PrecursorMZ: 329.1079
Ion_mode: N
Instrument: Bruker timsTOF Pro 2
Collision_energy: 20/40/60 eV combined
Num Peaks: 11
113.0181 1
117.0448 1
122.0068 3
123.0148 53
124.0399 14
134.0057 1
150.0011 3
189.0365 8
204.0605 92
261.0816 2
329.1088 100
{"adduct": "[M-H]-", "formula": "C16H18N4O2S", "smiles": "Cn1ccnc1Sc1ccc(NC(=O)CNC(=O)C2CC2)cc1", "name": "2-(cyclopropylformamido)-N-{4-[(1-methyl-1H-imidazol-2-yl)sulfanyl]phenyl}acetamide"}
